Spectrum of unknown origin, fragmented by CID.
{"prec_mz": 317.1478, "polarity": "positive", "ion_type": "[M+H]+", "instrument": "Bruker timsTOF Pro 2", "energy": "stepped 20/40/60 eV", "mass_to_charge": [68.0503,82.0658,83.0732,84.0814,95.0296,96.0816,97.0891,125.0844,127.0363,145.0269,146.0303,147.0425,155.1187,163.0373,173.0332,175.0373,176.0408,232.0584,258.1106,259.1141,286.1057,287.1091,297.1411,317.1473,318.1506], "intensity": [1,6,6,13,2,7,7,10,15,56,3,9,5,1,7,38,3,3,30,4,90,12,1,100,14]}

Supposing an [M+H]+ ion, M works out to 317.1478 - 1.0073 = 316.1405 Da.
Of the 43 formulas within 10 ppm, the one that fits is C15H19F3N2O2 (+2.1 ppm, RDBE 6).
Fragments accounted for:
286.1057 C14H15F3NO2+, loss of methylamine (CH5N)
258.1106 C13H15F3NO+, loss of C2H5NO
175.0373 C8H6F3O+, loss of C7H14N2O
145.0269 C7H4F3+, loss of C8H16N2O2
84.0814 C5H10N+, loss of C10H10F3NO2; tetrahydropyridinium (piperidine type)
Suggested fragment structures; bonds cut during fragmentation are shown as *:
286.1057 *C1CCCN(C(=O)COc2ccc(C(F)(F)F)cc2)C1
175.0373 *COc1ccc(C(F)(F)F)cc1
145.0269 *c1ccc(C(F)(F)F)cc1
Formula C15H19F3N2O2 - structure CNC1CCCN(C(=O)COc2ccc(C(F)(F)F)cc2)C1.
